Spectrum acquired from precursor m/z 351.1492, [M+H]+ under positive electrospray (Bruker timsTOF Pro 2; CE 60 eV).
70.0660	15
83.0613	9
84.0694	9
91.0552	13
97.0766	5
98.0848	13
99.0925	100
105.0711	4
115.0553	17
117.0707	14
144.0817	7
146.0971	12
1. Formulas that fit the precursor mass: C16H22N4O3S (+1.9 ppm), C11H23ClN8OS (+4.3 ppm), C23H23ClO (-5.2 ppm), C9H25ClFN6O3P (+6.0 ppm), C12H18N10OS (+9.6 ppm); 72 CHNOPSFCl formulas within 10 ppm
2. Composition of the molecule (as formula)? C16H22N4O3S
3. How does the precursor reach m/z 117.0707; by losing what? C7H14N4O3S
4. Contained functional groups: tertiary amine, sulfonamide, benzene ring, piperazine
5. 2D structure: Cc1onc(N)c1S(=O)(=O)N1CCN(C)C(Cc2ccccc2)C1
6. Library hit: 4-[(3-benzyl-4-methylpiperazin-1-yl)sulfonyl]-5-methyl-1,2-oxazol-3-amine
